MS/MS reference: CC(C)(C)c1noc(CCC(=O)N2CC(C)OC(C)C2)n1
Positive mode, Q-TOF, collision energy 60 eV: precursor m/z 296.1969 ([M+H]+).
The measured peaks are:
70.0642 / 7
79.0541 / 6
84.0445 / 89
84.0808 / 6
96.0805 / 9
98.0967 / 100
112.0750 / 10
114.0914 / 14
116.1073 / 27
142.0861 / 19
142.1231 / 22
170.1185 / 33
CCS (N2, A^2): 175.5
